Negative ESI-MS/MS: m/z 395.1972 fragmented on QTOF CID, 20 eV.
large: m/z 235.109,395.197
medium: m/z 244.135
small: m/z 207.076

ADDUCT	[M-H]-
CANDIDATE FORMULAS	C20H32ClF3O2 (+0.5 ppm), C23H28N2O4 (-1.1 ppm), C23H34ClFS (-2.3 ppm), C16H28ClF3N6 (+7.2 ppm), C14H24F4N8O (+9.0 ppm); 74 CHNOPSFCl formulas within 10 ppm
FORMULA	C23H28N2O4
RDBE	11
SMILES	CCN(CC(=O)Nc1ccc2c(c1)OCCO2)C(=O)CCc1ccc(C)cc1C
